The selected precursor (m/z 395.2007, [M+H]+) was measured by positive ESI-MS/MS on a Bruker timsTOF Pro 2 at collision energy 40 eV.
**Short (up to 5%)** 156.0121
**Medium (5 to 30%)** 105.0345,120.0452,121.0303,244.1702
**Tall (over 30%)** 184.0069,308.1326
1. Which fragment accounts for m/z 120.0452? C7H6NO+
2. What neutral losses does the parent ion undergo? C4H9NO (morpholine) to 308.1326
3. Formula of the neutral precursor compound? C20H30N2O4S
4. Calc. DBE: 7
5. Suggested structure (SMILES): CCCCC(NS(=O)(=O)c1ccc(C(=O)N2CCOCC2)cc1)C1CCC1
6. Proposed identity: N-(1-cyclobutylpentyl)-4-(morpholine-4-carbonyl)benzene-1-sulfonamide
